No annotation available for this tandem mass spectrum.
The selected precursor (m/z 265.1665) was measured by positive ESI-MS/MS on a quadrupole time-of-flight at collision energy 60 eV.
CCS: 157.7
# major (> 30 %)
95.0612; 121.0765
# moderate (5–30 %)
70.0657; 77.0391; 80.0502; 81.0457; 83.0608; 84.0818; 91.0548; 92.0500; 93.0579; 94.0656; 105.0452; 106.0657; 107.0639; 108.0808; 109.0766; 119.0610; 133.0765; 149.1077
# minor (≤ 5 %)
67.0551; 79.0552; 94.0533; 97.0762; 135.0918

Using [M+H]+, the arithmetic 265.1665 - 1.0073 gives 264.1592 Da for M.
Note: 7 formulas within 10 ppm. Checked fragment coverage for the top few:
C10H21FN4O3 -2.1 ppm, 13%
C13H20N4O2 +2.3 ppm, 90%
C11H25N2O3P -4.0 ppm, 11%
C8H21ClN8 +5.5 ppm, 7%
Assigned: C13H20N4O2; ppm error +2.3; rings + double bonds 6.
Which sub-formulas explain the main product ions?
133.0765 C8H9N2+, loss of C5H12N2O2
121.0765 C7H9N2+, loss of C6H12N2O2
109.0766 C6H9N2+, loss of C7H12N2O2
95.0612 C5H7N2+, loss of C8H14N2O2
94.0656 C6H8N+, loss of C7H13N3O2
93.0579 C6H7N+, loss of C7H14N3O2
84.0818 C5H10N+, loss of C8H11N3O2; tetrahydropyridinium (piperidine type)
83.0608 C4H7N2+, loss of C9H14N2O2
80.0502 C5H6N+, loss of C8H15N3O2
It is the C13H20N4O2 compound drawn as CC(=O)NCC(=O)N1CCCCC1c1ccnn1C.
